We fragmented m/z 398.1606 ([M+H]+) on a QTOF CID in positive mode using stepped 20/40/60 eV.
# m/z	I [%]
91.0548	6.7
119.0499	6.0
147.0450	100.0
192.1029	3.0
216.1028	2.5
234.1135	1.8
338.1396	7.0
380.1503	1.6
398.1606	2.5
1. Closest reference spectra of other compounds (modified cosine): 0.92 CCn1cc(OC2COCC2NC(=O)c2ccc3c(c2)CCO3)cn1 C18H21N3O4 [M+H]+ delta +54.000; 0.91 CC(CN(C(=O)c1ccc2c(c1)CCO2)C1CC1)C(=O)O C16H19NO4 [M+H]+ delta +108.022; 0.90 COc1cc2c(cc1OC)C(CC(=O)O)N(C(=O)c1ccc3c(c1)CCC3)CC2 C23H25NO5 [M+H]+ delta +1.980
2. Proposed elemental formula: C22H23NO6
3. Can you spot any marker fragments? 91.0548 = benzyl/tropylium
4. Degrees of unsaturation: 12
5. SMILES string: COc1cc2c(cc1OC)C(CC(=O)O)N(C(=O)c1ccc3c(c1)CCO3)CC2
